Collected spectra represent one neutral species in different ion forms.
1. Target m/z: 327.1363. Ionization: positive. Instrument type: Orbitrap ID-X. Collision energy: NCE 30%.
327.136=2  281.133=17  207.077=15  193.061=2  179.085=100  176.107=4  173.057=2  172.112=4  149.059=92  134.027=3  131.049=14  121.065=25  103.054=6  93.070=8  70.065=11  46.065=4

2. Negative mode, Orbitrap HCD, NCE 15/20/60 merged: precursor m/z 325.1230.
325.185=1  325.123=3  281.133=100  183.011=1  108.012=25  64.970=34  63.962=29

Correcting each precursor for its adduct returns 326.1290 from 327.1363 as [M+H]+, 326.1303 from 325.1230 as [M-H]-.
FORMULA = C15H22N2O4S
FRAGMENTS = from the [M+H]+ precursor, 281.133 C14H21N2O2S+, 179.085 C6H15N2O2S+, 149.059 C9H9O2+, 131.049 C9H7O+, 121.065 C8H9O+
SMILES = CCNS(=O)(=O)C1CCN(C(C(=O)O)c2ccccc2C)C1
